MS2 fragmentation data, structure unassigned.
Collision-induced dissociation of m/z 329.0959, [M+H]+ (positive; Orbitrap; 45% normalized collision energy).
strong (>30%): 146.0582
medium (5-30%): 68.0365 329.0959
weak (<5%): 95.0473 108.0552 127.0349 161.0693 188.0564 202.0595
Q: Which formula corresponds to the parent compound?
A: C15H10F2N6O
Q: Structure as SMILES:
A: O=c1n(Cc2ccc(F)c(F)c2)nc2c(-n3ccnc3)nccn12
